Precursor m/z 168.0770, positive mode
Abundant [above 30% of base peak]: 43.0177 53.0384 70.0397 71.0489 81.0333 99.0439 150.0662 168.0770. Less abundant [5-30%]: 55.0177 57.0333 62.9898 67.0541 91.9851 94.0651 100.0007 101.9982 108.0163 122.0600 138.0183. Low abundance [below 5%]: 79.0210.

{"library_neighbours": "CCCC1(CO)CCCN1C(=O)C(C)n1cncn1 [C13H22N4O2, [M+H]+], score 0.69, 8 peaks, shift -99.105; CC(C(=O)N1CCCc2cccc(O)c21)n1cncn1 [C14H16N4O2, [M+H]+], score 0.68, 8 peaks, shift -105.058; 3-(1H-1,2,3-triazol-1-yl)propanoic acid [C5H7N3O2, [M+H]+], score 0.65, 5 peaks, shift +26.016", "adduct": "[M+H]+", "neutral_mass": "167.0695", "formula": "C7H9N3O2", "fragments": "150.0662 C7H8N3O+; 99.0439 C5H7O2+; 70.0397 C2H4N3+; 53.0384 C4H5+; 43.0177 C2H3O+", "smiles": "O=C(O)C1CC(n2ccnn2)C1", "name": "(1R,3r)-3-(1H-1,2,3-triazol-1-yl)cyclobutane-1-carboxylic acid", "instrument": "Orbitrap ID-X, MSn scans merged into one pseudo-MS2", "collision_energy": "merged NCE 20/30/40/60"}
